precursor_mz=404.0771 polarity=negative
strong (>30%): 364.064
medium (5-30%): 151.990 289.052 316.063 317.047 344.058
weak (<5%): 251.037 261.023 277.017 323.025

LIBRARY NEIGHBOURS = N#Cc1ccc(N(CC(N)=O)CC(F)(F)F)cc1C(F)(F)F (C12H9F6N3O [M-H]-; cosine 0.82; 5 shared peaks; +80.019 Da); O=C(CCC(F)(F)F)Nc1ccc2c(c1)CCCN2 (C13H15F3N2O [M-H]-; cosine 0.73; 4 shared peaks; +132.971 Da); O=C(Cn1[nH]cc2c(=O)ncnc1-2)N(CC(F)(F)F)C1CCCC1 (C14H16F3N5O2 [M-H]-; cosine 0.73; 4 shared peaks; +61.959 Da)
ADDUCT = [M-H]-
FORMULA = C20H15ClF3N3O
SMILES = N#Cc1ccc(C2(C3CC3)c3cc(Cl)ccc3NC(=O)N2CC(F)(F)F)cc1
INSTRUMENT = Orbitrap ID-X
COLLISION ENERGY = 30% (normalized)
